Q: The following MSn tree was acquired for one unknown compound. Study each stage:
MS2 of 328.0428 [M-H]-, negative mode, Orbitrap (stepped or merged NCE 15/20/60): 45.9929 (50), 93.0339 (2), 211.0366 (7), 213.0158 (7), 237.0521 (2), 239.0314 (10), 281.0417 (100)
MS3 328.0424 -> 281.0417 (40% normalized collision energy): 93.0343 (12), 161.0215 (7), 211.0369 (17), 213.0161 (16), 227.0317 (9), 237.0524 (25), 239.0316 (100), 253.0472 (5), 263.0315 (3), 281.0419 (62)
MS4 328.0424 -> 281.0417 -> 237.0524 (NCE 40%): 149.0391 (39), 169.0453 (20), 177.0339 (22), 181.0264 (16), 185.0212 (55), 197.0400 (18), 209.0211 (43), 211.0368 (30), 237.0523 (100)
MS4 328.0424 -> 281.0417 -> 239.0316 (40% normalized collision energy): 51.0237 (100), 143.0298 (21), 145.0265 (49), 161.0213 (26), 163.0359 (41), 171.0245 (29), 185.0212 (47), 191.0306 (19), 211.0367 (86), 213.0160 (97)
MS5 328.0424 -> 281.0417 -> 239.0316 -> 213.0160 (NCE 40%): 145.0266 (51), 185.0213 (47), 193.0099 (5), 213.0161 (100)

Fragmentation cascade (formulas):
C14H9F3NO5- -(HNO2)-> C14H8F3O3- -(CO2)-> C13H8F3O-
C14H9F3NO5- -(HNO2)-> C14H8F3O3- -(C2H2O)-> C12H6F3O2- -(C2H2)-> C10H4F3O2-
Q: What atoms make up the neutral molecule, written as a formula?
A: C14H10F3NO5
Q: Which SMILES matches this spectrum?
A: O=C1CCCC(=O)C1C(=O)c1ccc(C(F)(F)F)cc1[N+](=O)[O-]
Q: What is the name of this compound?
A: Nitisinone
